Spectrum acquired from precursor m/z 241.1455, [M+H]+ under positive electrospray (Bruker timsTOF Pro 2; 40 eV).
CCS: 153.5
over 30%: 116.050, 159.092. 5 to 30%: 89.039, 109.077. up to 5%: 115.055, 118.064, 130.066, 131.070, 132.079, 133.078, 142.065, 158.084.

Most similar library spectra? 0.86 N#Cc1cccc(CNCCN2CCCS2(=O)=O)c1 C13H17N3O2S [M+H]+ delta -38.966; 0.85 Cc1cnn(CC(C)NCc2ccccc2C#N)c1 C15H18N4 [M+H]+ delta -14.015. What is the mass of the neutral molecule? 240.1375. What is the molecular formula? C14H16N4. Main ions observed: 159.092 C10H11N2+; 116.050 C8H6N+; 109.077 C6H9N2+. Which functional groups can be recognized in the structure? secondary amine, nitrile, benzene ring, pyrazole. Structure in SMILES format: Cc1cnn(CCNCc2ccccc2C#N)c1.
